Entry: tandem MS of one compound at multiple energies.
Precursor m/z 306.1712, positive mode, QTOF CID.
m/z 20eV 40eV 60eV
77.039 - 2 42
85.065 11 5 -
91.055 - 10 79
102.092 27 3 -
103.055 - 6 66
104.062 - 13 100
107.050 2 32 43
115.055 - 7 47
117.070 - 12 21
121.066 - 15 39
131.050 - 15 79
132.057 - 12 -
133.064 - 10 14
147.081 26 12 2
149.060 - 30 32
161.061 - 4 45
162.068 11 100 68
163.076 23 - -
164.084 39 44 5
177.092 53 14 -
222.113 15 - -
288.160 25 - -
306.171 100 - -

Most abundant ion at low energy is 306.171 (C17H24NO4+); at high energy it is 104.062 (C8H8+).
{"adduct": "[M+H]+", "fragments": "288.160 C17H22NO3+, 222.113 C12H16NO3+, 177.092 C11H13O2+, 164.084 C10H12O2+, 163.076 C10H11O2+, 162.068 C10H10O2+, 161.061 C10H9O2+, 149.060 C9H9O2+", "formula": "C17H23NO4", "smiles": "CC=Cc1ccc(OCC(=O)NCC2CCCO2)c(OC)c1", "name": "2-[2-methoxy-4-(prop-1-en-1-yl)phenoxy]-N-[(oxolan-2-yl)methyl]acetamide"}
